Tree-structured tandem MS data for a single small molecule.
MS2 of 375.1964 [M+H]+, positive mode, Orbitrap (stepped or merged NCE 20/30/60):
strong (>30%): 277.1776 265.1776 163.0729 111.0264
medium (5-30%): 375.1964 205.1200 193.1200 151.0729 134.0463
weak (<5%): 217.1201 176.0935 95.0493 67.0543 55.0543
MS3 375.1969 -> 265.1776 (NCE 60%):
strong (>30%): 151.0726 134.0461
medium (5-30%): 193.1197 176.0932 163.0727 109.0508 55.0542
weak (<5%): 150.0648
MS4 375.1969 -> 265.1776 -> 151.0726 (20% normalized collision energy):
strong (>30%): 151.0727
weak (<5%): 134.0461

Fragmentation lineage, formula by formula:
C18H27N6OS+ -(C6H6S)-> C12H21N6O+
Deduce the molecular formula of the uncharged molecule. C18H26N6OS. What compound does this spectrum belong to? GV-58. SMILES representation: CCCn1cnc2c(NCc3ccc(C)s3)nc(NC(CC)CO)nc21.
